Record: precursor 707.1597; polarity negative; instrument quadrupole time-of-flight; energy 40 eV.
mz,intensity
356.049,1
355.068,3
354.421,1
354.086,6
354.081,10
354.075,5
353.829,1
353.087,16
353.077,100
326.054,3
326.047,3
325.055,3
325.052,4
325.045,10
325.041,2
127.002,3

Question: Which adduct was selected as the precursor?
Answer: [2M-H]-
Question: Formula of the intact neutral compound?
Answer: C19H15FN2O2S
Question: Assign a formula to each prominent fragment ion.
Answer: 325.045 C17H10FN2O2S-, 127.002 C6H4FS-
Question: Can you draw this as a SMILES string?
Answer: O=C(NC1CCSc2ccc(F)cc21)c1cc2ccccc2c(=O)[nH]1
